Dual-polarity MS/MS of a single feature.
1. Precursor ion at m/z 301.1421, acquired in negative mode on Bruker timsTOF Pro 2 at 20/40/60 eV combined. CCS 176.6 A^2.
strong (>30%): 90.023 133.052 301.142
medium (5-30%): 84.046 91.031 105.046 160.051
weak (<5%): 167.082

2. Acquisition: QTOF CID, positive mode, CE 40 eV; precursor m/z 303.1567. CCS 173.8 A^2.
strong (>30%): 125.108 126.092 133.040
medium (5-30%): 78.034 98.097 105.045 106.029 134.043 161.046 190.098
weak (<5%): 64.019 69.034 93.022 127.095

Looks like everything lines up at 302.1494 from 301.1421 as [M-H]-, 302.1494 from 303.1567 as [M+H]+ neutral.
FORMULA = C14H18N6O2
FRAGMENTS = from the [M+H]+ precursor, 133.040 C7H5N2O+, 126.092 C7H12NO+, 125.108 C7H13N2+, 105.045 C6H5N2+, 78.034 C5H4N+
SMILES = CC(CN1CCCC1=O)NC(=O)c1cnc2c(c1)nnn2C
